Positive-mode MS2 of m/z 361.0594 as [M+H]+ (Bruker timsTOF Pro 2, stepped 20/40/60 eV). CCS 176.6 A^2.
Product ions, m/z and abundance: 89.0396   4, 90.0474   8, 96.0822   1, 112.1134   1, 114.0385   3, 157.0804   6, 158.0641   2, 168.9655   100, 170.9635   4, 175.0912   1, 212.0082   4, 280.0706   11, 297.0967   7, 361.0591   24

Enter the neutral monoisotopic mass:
360.0507
Precursor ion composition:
C14H22BrN2O2S+
Which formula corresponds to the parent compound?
C14H21BrN2O2S
Hydrogen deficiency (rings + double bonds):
5
Structural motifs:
primary amine, sulfonamide, benzene ring, piperidine, aryl bromide
Propose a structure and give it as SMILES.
C1C(C(C)N)CCCN1S(=O)(=O)Cc1ccc(Br)cc1
